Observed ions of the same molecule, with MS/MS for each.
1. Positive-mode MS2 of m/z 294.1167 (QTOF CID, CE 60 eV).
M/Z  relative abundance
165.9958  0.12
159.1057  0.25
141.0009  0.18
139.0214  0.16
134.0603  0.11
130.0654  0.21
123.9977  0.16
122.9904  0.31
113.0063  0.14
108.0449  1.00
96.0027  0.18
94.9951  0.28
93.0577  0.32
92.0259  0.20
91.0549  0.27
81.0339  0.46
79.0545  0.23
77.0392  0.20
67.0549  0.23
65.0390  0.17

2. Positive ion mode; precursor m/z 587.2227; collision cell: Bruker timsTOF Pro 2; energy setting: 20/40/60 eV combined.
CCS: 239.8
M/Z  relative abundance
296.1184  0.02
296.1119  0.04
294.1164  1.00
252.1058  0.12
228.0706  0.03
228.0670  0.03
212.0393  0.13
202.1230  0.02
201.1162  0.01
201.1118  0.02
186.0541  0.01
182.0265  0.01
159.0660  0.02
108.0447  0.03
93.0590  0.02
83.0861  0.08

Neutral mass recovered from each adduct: 293.1094 from 294.1167 as [M+H]+, 293.1077 from 587.2227 as [2M+H]+.
formula	C15H19NO3S
fragments	from the [2M+H]+ precursor, 294.1164 C15H20NO3S+, 252.1058 C13H18NO2S+, 108.0447 C6H6NO+, 83.0861 C6H11+
smiles	O=S(=O)(CC)c1ccc(NC(=O)CC2C=CCC2)cc1
